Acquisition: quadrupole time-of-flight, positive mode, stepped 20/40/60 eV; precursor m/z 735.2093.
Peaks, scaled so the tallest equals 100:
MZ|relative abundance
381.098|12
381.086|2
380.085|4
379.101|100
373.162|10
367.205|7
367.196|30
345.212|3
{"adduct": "[2M+Na]+", "formula": "C18H17FN4OS"}
